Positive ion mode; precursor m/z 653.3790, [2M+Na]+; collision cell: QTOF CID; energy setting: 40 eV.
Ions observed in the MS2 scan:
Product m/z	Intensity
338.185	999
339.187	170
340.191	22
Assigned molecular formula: C18H25N3O2. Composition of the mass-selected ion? C36H50N6NaO4+.
